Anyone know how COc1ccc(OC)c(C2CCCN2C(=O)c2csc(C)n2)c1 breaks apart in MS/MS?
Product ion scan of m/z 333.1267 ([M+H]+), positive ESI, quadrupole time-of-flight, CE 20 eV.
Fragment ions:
121.066 ... 0.02 / 126.002 ... 0.21 / 143.028 ... 0.04 / 149.061 ... 0.04 / 155.028 ... 0.17 / 176.084 ... 0.02 / 191.107 ... 1.00 / 195.059 ... 0.75 / 333.128 ... 0.33
CCS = 174.8
